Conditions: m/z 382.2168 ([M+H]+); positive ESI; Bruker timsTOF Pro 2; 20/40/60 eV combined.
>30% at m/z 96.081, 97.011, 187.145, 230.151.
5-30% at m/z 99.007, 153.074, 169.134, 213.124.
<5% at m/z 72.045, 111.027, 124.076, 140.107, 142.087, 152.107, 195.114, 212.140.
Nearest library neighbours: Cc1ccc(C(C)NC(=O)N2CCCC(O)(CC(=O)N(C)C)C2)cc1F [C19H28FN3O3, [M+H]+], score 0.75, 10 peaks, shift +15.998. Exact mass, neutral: 381.2086. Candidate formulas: C19H28F5NO (+1.1 ppm), C19H31N3O3S (+2.4 ppm), C17H33F2N3S2 (+3.0 ppm), C21H32ClNO3 (+6.4 ppm); 45 CHNOPSFCl formulas within 10 ppm. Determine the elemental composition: C19H31N3O3S. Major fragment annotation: 187.145 C9H19N2O2+, 97.011 C5H5S+, 96.081 C6H10N+. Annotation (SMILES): CC(C)CC(NC(=O)N1CCCC(O)(CC(=O)N(C)C)C1)c1cccs1.
